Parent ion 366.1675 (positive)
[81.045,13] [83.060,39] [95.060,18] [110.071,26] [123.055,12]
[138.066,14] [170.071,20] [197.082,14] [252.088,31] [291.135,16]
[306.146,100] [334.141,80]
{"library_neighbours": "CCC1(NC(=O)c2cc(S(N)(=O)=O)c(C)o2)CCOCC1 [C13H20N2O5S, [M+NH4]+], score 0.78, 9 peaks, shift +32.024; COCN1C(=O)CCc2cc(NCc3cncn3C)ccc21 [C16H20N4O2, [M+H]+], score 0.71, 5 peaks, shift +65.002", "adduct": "[M+H]+", "formula": "C18H19N7O2", "fragments": "334.141 C17H16N7O+, 306.146 C16H16N7+, 252.088 C13H10N5O+, 110.071 C5H8N3+, 83.060 C4H7N2+", "rdbe": "13", "instrument": "Orbitrap ID-X, MSn scans merged into one pseudo-MS2", "collision_energy": "NCE 15/20/40/60 merged"}
